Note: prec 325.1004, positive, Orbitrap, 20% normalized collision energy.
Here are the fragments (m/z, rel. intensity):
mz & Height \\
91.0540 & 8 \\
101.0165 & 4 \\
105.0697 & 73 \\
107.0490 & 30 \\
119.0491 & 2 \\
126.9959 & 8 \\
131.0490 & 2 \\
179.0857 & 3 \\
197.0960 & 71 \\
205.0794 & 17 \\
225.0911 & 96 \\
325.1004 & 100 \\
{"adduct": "[M+H]+", "neutral_mass": "324.0932", "precursor_ion": "C18H17N2O2S+", "fragments": "225.0911 C15H13O2+; 197.0960 C14H13O+; 105.0697 C8H9+", "diagnostic_ions": "91.0540 = benzyl/tropylium", "formula": "C18H16N2O2S", "rdbe": "12", "groups": "amide, benzene ring, thiazole", "smiles": "c1(OCCc2ccccc2)ccccc1C(=O)Nc1nccs1"}
